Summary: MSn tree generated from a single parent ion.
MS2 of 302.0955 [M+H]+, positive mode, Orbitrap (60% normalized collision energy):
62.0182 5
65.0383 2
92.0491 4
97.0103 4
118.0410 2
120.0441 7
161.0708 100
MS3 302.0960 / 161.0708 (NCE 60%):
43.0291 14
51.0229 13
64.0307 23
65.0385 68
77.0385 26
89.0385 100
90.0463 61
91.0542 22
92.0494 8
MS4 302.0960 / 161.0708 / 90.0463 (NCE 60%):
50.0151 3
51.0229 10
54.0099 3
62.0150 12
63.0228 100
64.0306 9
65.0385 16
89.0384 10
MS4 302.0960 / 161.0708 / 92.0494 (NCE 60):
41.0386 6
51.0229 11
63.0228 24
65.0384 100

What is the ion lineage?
C15H16N3O2S+, minus C6H7NOS gives C9H9N2O+
Formula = C15H15N3O2S
Smiles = Cn1nc(CNC(=O)Cc2cccs2)cc1-c1ccco1
